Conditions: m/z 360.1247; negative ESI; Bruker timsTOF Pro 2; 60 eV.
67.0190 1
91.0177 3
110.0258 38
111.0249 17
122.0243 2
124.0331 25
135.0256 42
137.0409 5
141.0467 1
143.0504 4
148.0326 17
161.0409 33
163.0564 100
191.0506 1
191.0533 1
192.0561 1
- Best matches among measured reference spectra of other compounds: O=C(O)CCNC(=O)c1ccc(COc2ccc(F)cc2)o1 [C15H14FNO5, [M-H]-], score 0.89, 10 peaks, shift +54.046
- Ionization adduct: [M-H]-
- Candidate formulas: C15H19N7O2S (-0.3 ppm), C19H20FNO5 (-1.6 ppm), C16H28NO2PS2 (+5.7 ppm), C9H21F2N7O4S (-6.7 ppm); 83 CHNOPSFCl formulas within 10 ppm
- Molecular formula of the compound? C19H20FNO5
- Which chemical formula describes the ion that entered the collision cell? C19H19FNO5-
- Assigned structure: O=C(NCC1(C(=O)O)CCCC1)c1ccc(COc2ccc(F)cc2)o1
